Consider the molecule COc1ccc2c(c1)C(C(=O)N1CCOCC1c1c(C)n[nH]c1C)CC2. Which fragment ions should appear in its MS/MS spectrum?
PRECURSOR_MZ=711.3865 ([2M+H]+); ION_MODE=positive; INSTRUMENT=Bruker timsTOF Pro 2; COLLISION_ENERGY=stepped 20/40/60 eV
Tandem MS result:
# Dominant (>30%)
356.197
# Intermediate (5-30%)
86.060 147.081 218.118 260.129
Ion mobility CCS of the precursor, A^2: 257.2
